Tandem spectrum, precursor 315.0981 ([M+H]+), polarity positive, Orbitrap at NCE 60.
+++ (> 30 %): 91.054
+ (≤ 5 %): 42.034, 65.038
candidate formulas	C17H18N2S2 (-1.0 ppm), C13H21ClF2O2S (-3.4 ppm), C15H19ClO5 (-4.1 ppm); 29 CHNOPSFCl formulas within 5 ppm
formula	C17H18N2S2
diagnostic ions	91.054 = benzyl/tropylium
rdbe	10
class	Benzene and substituted derivatives / Benzylamines
smiles	S=C1SCN(Cc2ccccc2)CN1Cc1ccccc1
name	Sulbentine
